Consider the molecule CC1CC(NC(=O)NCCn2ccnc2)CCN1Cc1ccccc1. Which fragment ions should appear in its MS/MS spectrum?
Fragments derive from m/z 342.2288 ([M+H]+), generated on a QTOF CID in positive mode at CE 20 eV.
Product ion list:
{"ions": {"274.1915": [100, "C16H24N3O+"], "342.2287": [74, "C19H28N5O+"], "188.1435": [49, "C13H18N+"], "205.1705": [33, "C13H21N2+"], "138.0666": [18, "C6H8N3O+"]}}
Ion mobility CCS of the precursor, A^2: 176.8
